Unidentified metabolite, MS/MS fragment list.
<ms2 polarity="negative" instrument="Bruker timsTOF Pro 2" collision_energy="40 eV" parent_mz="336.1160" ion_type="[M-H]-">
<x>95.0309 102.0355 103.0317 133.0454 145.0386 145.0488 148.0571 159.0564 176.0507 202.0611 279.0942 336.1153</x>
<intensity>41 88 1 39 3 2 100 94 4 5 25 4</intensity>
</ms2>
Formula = C19H16FN3O2
Smiles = Cc1nnc(-c2cccc(C(=O)NC3CCc4ccc(F)cc43)c2)o1
Name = N-(6-fluoro-2,3-dihydro-1H-inden-1-yl)-3-(5-methyl-1,3,4-oxadiazol-2-yl)benzamide
